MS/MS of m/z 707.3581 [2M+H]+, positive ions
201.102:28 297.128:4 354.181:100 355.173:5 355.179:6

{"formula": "C20H23N3O3", "precursor_ion": "C40H47N6O6+", "fragments": "354.181 C20H24N3O3+, 201.102 C12H13N2O+", "groups": "amide; lactam; pyridine; furan", "smiles": "CC(C)c1ccoc1C(=O)NC1CC(=O)N(C2CC2)C1c1cccnc1", "instrument": "Bruker timsTOF Pro 2", "collision_energy": "40 eV", "ccs": "267.1"}
